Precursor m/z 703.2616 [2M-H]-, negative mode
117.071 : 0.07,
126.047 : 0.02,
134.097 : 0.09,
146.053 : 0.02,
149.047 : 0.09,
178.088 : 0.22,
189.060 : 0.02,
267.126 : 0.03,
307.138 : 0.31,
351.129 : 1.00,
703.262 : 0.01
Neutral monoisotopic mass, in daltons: 352.1347. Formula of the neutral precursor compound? C16H18F2N4O3. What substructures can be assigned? carboxylic acid, urea, benzene ring, pyrazole. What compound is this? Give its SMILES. Cn1ncc(NC(=O)NCC(C)(C(=O)O)c2ccccc2)c1C(F)F. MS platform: Bruker timsTOF Pro 2. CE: stepped 20/40/60 eV. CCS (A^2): 253.9.
